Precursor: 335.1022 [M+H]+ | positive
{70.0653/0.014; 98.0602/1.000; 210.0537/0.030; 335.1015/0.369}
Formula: C14H14F4N2O3
Fragments: 98.0602 C5H8NO+
Groups: amide, lactam, benzene ring, trifluoromethyl, aryl fluoride
Smiles: c1(NC(=O)C2CCCC(=O)N2)ccc(F)cc1OCC(F)(F)F
Instrument: Bruker timsTOF Pro 2
Collision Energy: 20 eV
Ccs: 173.8
